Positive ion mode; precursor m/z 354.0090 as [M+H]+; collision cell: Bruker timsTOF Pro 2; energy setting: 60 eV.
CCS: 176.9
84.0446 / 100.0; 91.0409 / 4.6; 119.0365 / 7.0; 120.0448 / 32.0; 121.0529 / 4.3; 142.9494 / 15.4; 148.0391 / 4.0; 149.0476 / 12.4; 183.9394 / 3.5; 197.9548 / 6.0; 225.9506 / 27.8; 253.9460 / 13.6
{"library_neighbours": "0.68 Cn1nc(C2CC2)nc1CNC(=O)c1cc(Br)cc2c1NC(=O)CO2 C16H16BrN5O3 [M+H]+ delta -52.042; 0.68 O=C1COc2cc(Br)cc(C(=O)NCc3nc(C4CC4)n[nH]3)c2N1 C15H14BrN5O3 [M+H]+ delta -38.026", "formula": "C13H12BrN3O4", "precursor_ion": "C13H13BrN3O4+", "fragments": "253.9460 C9H5BrNO3+; 225.9506 C8H5BrNO2+; 142.9494 C5H4Br+; 120.0448 C7H6NO+; 84.0446 C4H6NO+", "rdbe": "9", "groups": "amide; lactam; benzene ring; aryl bromide", "smiles": "C1C(=O)NCC1NC(=O)c1cc2c(cc1Br)NC(=O)CO2", "name": "6-bromo-3-oxo-N-(5-oxopyrrolidin-3-yl)-3,4-dihydro-2H-1,4-benzoxazine-7-carboxamide"}
